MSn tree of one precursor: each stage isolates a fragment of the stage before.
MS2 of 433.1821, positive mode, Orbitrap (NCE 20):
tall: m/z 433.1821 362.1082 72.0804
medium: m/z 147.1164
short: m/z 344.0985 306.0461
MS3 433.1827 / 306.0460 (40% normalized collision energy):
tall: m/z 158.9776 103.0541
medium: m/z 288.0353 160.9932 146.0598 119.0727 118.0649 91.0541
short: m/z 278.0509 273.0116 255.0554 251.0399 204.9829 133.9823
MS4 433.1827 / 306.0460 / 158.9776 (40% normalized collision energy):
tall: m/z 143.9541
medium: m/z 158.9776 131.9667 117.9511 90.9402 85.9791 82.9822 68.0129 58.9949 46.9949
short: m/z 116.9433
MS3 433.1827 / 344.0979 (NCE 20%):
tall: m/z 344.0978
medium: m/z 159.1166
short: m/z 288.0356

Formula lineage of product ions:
C22H30ClN4OS+, minus C8H17N gives C14H13ClN3OS+, minus C9H9NO gives C5H4ClN2S+
C22H30ClN4OS+, minus C4H11NO gives C18H19ClN3S+
What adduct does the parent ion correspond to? [M+H]+
Formula: C22H29ClN4OS
Structure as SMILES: CSc1ncc(Cl)c(C(=O)NCC(c2ccc(C(C)(C)C)cc2)N2CCCC2)n1
